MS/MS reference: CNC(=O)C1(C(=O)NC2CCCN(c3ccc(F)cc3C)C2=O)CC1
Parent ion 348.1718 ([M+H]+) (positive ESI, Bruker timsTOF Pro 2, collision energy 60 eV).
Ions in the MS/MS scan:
Strong (>30%): 178.1033 / 136.0563. Medium (5-30%): 176.0882 / 138.0717 / 126.0552 / 109.0451 / 69.0335.
